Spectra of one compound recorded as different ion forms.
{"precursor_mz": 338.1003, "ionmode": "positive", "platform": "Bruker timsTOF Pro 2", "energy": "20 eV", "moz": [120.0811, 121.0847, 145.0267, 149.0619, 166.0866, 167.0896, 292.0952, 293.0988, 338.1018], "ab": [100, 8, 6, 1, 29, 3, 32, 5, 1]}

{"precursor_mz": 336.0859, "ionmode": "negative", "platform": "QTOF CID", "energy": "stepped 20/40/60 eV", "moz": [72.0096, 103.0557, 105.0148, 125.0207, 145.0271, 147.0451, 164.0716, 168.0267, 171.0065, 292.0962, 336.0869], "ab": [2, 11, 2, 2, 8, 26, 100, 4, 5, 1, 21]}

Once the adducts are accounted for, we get 337.0930 from 338.1003 as [M+H]+; 337.0932 from 336.0859 as [M-H]-.
Q: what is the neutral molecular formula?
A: C17H14F3NO3
Q: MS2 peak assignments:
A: from the [M-H]- precursor, 171.0065 C8H2F3O-, 164.0716 C9H10NO2-, 147.0451 C9H7O2-, 145.0271 C7H4F3-, 103.0557 C8H7-
Q: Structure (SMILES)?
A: O=C(Cc1cc(F)c(F)cc1F)NC(Cc1ccccc1)C(=O)O
